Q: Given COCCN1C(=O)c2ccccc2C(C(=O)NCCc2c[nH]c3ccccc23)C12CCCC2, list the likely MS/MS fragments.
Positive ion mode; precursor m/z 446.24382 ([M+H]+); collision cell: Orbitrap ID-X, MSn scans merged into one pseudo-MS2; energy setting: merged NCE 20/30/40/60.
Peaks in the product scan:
{41.03860, 33},{44.04948, 116},{55.05419, 67},{56.04944, 72},{59.04907, 118},{65.03850, 26},{67.05412, 186},{69.06976, 22},{81.06977, 26},{82.06504, 51},{84.08065, 42},{110.09633, 301},{142.12246, 999},{226.12268, 31},{254.11732, 65}
